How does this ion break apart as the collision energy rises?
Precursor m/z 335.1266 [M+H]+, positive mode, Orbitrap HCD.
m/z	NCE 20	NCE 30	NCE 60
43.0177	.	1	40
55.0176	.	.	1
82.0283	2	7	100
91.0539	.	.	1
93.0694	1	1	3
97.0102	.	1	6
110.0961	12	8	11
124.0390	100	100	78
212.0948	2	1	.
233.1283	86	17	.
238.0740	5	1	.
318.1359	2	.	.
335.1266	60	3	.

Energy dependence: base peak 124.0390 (C6H6NO2+) at low CE -> 82.0283 (C4H4NO+) at high CE.
FORMULA	C16H19ClN4O2
SMILES	o1nc(C)c(C(=O)N2C3CCC2CC(n2cc(Cl)cn2)C3)c1C
